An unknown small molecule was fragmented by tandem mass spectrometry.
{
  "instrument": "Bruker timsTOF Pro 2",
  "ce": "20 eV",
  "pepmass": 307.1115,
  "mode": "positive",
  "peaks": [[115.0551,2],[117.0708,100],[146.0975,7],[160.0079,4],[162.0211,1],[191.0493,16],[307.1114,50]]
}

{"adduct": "[M+H]+", "precursor_ion": "C15H19N2O3S+", "formula": "C15H18N2O3S", "groups": "sulfonamide, benzene ring", "smiles": "Cc1noc(C)c1S(=O)(=O)N(C)C1Cc2ccccc2C1"}
